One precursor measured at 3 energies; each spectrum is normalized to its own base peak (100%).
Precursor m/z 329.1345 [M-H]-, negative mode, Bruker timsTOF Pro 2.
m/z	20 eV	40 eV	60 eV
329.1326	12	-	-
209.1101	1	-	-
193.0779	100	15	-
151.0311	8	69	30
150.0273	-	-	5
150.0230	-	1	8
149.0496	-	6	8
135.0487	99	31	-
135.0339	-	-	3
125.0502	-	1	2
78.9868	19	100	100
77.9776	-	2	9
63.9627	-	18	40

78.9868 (CH3O2S-) becomes the base peak at high energy, while 193.0779 (C10H10FN2O-) holds that role at low energy.
Fragments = 193.0779 C10H10FN2O-, 151.0311 C7H4FN2O-, 135.0487 C5H11O2S-, 78.9868 CH3O2S-, 63.9627 O2S-
Formula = C15H23FN2O3S
Name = N-{4-fluoro-2-[(propan-2-yl)amino]phenyl}-2-(2-methylpropane-2-sulfonyl)acetamide
Smiles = CC(C)Nc1cc(F)ccc1NC(=O)CS(=O)(=O)C(C)(C)C
